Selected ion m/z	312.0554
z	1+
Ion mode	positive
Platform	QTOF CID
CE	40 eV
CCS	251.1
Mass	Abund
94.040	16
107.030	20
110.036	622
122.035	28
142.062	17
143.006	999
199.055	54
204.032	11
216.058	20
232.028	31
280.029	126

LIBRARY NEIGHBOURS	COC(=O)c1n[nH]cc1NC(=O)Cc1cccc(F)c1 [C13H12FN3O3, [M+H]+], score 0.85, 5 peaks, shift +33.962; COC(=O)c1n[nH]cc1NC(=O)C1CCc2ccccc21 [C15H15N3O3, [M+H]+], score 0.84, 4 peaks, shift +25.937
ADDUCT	[M+H]+
FORMULA	C13H11ClFN3O3
NEUTRAL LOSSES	CH4O (methanol) to 280.029
GROUPS	ester; amide; methoxy; benzene ring; pyrazole; aryl fluoride; aryl chloride
SMILES	COC(=O)c1n[nH]cc1NC(=O)Cc1c(F)cccc1Cl
